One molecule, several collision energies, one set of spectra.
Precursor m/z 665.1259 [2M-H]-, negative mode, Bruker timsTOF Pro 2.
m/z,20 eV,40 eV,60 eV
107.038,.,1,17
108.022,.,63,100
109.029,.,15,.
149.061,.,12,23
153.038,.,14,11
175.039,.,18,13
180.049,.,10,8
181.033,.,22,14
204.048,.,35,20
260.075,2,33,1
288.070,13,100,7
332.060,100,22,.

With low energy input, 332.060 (C16H14NO5S-) is the prominent product ion; with high energy input, 108.022 (C6H4O2-) is.
FRAGMENTS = 332.060 C16H14NO5S-, 288.070 C15H14NO3S-, 260.075 C14H14NO2S-, 181.033 C9H9O2S-, 180.049 C9H10NOS-, 149.061 C9H9O2-, 109.029 C6H5O2-, 108.022 C6H4O2-
FORMULA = C16H15NO5S
SMILES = CC1Oc2ccccc2OC1C(=O)NCc1ccc(C(=O)O)s1
